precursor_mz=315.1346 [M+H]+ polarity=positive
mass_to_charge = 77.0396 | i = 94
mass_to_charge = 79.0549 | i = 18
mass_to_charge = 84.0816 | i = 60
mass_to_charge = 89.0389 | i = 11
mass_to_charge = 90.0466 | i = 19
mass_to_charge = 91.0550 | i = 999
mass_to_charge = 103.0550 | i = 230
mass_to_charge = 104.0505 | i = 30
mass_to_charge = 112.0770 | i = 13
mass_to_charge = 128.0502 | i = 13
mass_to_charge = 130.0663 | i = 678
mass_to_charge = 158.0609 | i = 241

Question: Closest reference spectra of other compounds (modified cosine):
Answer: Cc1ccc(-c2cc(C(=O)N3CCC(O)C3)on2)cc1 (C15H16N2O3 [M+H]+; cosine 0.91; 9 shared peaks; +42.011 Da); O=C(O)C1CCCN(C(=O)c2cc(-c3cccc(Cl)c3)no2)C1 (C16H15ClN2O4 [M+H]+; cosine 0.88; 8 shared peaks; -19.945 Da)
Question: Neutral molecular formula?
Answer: C17H18N2O4
Question: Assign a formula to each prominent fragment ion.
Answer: 158.0609 C10H8NO+, 130.0663 C9H8N+, 91.0550 C7H7+
Question: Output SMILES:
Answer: Cc1ccc(-c2cc(C(=O)N3CCCC(C(=O)O)C3)on2)cc1
Question: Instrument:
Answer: Bruker timsTOF Pro 2
Question: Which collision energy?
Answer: 60 eV
Question: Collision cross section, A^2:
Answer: 177.1
